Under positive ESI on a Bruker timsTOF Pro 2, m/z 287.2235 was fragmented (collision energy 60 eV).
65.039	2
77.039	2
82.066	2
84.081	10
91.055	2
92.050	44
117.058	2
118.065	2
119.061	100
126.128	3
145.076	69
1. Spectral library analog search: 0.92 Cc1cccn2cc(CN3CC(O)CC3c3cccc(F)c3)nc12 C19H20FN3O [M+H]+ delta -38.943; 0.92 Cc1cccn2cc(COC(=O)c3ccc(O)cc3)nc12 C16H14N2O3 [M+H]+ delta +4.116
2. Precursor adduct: [M+H]+
3. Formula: C17H26N4
4. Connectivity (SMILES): Cc1cccn2cc(CNC3CCN(C(C)C)CC3)nc12
